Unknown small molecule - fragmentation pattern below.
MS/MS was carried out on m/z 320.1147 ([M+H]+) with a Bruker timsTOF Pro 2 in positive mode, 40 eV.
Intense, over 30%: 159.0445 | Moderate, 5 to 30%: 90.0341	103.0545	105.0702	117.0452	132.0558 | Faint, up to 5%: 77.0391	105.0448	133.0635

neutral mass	319.1069
fragments	159.0445 C10H7O2+, 105.0702 C8H9+, 103.0545 C8H7+, 90.0341 C6H4N+
formula	C17H13N5O2
groups	amide; benzene ring; furan
smiles	c1(NC(=O)c2cc3cccc(C)c3o2)cccc(-c2nnn[nH]2)c1
name	7-methyl-N-[3-(1H-1,2,3,4-tetrazol-5-yl)phenyl]-1-benzofuran-2-carboxamide
